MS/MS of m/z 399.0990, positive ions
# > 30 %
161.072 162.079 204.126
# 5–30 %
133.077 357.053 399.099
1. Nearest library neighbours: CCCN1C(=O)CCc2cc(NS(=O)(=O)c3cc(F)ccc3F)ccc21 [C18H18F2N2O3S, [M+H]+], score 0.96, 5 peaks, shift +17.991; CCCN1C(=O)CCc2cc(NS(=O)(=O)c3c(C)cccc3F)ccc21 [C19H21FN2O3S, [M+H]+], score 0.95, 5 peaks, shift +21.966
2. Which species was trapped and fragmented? [M+H]+
3. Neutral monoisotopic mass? 398.0912
4. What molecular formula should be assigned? C18H17F3N2O3S
5. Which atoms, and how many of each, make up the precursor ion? C18H18F3N2O3S+
6. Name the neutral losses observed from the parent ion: C3H6 (propene) to 357.053
7. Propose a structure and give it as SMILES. CCCN1C(=O)CCc2cc(NS(=O)(=O)c3c(F)cc(F)cc3F)ccc21
8. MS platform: Bruker timsTOF Pro 2
9. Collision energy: 40 eV
10. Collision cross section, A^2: 192.1
